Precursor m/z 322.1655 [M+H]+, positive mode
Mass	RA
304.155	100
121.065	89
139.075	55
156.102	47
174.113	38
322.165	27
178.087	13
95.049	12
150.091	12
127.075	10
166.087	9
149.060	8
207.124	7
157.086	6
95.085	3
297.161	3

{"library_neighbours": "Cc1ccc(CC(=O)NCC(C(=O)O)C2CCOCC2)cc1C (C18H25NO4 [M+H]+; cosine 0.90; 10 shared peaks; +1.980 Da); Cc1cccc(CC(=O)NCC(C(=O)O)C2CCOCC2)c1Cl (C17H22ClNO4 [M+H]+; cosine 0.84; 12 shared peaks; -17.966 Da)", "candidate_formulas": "C18H27NS2 (-0.8 ppm), C17H23NO5 (+1.9 ppm), C10H20FN7O4 (+6.7 ppm), C15H22F3NO3 (+9.5 ppm); 26 CHNOPSFCl formulas within 10 ppm", "formula": "C17H23NO5", "precursor_ion": "C17H24NO5+", "neutral_losses": "H2O (water) to 304.155", "smiles": "COc1ccccc1CC(=O)NCC(C(=O)O)C1CCOCC1", "instrument": "Bruker timsTOF Pro 2", "collision_energy": "20 eV", "ccs": "174.3"}
